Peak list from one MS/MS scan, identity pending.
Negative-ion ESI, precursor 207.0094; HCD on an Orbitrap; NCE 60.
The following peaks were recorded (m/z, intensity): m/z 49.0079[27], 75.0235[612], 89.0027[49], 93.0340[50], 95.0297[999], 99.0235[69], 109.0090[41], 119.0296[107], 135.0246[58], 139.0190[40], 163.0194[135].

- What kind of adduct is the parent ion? [M-H]-
- Empirical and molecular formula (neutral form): C10H5FO4
- Report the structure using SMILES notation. O=C(O)c1cc(=O)c2ccc(F)cc2o1
